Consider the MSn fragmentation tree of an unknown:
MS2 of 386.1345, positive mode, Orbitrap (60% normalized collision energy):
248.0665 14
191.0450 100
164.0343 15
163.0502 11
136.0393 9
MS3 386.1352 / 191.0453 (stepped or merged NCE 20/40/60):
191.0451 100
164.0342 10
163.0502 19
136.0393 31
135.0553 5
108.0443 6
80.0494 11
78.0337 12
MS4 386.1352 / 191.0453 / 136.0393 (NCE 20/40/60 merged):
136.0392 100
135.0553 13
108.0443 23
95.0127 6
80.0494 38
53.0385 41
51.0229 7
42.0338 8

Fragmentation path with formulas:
C19H20N3O6+, minus C10H13NO3 gives C9H7N2O3+, minus C2HNO gives C7H6NO2+
1. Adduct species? [M+H]+
2. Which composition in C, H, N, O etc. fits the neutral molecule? C19H19N3O6
3. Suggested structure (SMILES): COc1cccc(C2C3=C(COC3=O)Nc3c2c(=O)n(C)c(=O)n3C)c1OC
